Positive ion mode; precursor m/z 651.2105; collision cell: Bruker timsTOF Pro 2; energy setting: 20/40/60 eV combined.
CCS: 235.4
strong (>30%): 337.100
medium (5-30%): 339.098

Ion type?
[2M+Na]+
Composition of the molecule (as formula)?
C14H19FN2O3S
